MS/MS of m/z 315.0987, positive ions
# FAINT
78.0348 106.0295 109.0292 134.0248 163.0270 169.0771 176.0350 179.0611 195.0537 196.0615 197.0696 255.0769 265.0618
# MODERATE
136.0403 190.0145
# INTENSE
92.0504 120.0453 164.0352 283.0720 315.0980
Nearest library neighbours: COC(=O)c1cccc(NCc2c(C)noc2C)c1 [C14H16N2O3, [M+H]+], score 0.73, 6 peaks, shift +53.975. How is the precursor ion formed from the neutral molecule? [M+H]+. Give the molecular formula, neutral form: C16H14N2O5. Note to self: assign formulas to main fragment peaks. 283.0720 C15H11N2O4+; 164.0352 C8H6NO3+; 136.0403 C7H6NO2+; 120.0453 C7H6NO+; 92.0504 C6H6N+. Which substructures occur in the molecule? ester, amide, methoxy, benzene ring, pyridine. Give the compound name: methyl 6-[2-(pyridin-3-yl)acetamido]-1,3-dioxaindane-5-carboxylate. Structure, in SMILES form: COC(=O)c1cc2c(cc1NC(=O)Cc1cccnc1)OCO2. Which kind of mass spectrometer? Bruker timsTOF Pro 2. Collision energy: 20/40/60 eV combined. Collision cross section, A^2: 179.8.
